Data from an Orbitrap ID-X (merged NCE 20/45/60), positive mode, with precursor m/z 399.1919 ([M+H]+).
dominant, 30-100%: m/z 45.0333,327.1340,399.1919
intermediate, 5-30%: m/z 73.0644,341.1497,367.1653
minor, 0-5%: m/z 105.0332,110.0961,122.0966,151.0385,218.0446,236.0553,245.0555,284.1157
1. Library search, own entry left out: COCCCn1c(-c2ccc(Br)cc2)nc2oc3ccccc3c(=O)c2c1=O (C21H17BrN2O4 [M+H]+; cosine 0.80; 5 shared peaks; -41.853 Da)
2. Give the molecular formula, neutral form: C22H26N2O5
3. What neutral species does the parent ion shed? CH4O (methanol) to 367.1653
4. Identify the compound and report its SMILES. COCCCn1c(C2CCCCC2)nc2oc3cc(OC)ccc3c(=O)c2c1=O
